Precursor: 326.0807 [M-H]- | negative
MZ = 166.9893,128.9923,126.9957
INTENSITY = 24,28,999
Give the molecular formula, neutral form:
C15H18ClNO5
Parent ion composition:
C15H17ClNO5-
What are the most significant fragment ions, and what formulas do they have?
126.9957 C6H4ClO-
Groups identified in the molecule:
carboxylic acid, amide, methoxy, benzene ring, pyrrolidine, aryl chloride
SMILES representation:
COCC1(C(=O)O)CCCN1C(=O)COc1ccccc1Cl
Name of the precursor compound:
1-[2-(2-chlorophenoxy)acetyl]-2-(methoxymethyl)pyrrolidine-2-carboxylic acid
Instrument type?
Bruker timsTOF Pro 2
Collision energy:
20 eV
CCS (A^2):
175.0
